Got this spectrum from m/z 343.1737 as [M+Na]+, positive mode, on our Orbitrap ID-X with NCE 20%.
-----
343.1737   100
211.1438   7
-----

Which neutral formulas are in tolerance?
C16H32O2S2 (+0.3 ppm), C16H24N4O3 (-1.1 ppm), C10H25N8O2P (+2.1 ppm), C15H28O7 (+3.0 ppm), C9H21FN10O2 (+3.7 ppm); 11 CHNOPSFCl formulas within 5 ppm
What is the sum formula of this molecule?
C16H24N4O3
What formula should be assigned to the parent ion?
C16H24N4NaO3+
Formula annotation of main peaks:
211.1438 C11H19N2O2+
Structure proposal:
Cc1cnc(OCC2CCCN(C(=O)N3CCOCC3)C2)nc1
